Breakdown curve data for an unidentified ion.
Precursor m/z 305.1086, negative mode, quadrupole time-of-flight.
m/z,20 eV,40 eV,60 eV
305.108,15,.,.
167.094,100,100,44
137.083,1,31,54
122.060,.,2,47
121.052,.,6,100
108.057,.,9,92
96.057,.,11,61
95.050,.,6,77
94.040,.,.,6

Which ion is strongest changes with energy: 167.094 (C7H11N4O-) at the low end, 121.052 (C5H5N4-) at the high end.
adduct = [M-H]-
formula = C14H18N4O2S
smiles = Cc1n[nH]c(C2CN(C(=O)CCc3cccs3)CCO2)n1
